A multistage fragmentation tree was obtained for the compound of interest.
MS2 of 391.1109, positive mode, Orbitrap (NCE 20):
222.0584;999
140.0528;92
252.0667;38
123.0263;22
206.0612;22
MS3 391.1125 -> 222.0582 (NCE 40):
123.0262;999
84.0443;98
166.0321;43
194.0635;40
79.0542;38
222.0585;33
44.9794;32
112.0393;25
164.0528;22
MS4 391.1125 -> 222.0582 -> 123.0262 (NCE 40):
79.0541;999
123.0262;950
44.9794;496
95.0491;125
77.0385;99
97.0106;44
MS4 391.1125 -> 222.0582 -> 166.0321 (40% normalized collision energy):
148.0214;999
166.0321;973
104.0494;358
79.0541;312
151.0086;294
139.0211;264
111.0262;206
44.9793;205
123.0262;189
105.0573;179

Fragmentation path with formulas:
C19H20FN2O4S+ -(C8H8FNO2)-> C11H12NO2S+ -(C4H5NO2)-> C7H7S+
C19H20FN2O4S+ -(C8H8FNO2)-> C11H12NO2S+ -(C3H4O)-> C8H8NOS+
Question: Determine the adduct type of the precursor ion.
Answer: [M+H]+
Question: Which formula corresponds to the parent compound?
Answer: C19H19FN2O4S
Question: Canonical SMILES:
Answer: O=C(CCC(=O)N1CCc2sccc2C1)NC(C(=O)O)c1ccccc1F
